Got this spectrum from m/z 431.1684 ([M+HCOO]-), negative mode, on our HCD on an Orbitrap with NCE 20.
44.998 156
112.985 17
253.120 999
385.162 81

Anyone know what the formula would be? C18H22N6O4. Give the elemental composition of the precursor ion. C19H23N6O6-. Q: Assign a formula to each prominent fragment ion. 385.162 C18H21N6O4-. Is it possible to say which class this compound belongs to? Nucleosides, nucleotides, and analogues / Purine nucleosides. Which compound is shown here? APNEA. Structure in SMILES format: Nc1ccc(CCNc2ncnc3c2ncn3C2OC(CO)C(O)C2O)cc1.
